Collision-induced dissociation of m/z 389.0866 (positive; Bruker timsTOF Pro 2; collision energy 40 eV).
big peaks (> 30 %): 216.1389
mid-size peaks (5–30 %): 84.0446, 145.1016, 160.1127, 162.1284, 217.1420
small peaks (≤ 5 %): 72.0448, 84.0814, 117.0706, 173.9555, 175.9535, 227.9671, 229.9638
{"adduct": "[M+H]+", "formula": "C19H21BrN2O2", "groups": "amide; benzene ring; pyridine; pyrrolidine; aryl bromide", "smiles": "c1cccc(C2(C)CCN(C(=O)CCn3cc(Br)ccc3=O)C2)c1"}
